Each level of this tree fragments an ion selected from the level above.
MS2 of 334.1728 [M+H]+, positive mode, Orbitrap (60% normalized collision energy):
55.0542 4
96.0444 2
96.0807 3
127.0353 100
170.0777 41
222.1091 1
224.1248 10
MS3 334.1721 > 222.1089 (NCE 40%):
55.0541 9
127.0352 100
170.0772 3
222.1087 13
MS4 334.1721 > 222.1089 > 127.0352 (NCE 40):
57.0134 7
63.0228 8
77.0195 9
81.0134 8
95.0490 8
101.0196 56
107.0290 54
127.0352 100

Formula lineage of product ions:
C18H22F2N3O+ -(C5H8N2O)-> C13H14F2N+ -(C6H9N)-> C7H5F2+
Best-fit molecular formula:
C18H21F2N3O
Give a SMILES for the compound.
C1(COc2ncc(C)cn2)CCCN(Cc2cc(F)cc(F)c2)C1
